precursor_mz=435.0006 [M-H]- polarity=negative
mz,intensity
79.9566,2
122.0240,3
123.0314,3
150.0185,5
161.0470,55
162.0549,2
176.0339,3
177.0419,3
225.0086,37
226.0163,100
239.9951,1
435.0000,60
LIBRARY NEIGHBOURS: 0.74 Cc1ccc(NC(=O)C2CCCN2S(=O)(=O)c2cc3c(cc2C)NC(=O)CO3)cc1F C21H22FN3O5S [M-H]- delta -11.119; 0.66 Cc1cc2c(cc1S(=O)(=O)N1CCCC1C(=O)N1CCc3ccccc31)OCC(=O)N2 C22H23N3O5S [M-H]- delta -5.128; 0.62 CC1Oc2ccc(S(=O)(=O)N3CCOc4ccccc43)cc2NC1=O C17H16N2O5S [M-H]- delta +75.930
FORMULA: C18H17BrN2O4S
SMILES: Cc1cc2c(cc1S(=O)(=O)N1CCCc3cc(Br)ccc31)NC(=O)CO2
INSTRUMENT: Orbitrap ID-X
COLLISION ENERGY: NCE 20%
